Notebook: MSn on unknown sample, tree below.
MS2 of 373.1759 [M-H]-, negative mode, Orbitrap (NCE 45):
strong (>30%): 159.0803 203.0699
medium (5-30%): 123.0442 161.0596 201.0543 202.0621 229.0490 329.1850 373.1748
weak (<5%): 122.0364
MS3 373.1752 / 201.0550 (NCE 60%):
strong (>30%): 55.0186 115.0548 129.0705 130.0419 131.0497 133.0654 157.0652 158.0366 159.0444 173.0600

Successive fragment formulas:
C20H25N2O5-, minus C8H16N2O2 gives C12H9O3-
Formula: C20H26N2O5
Smiles: Cc1c(CC(=O)NCCCN2CCOCC2)c(=O)oc2c(C)c(O)ccc12
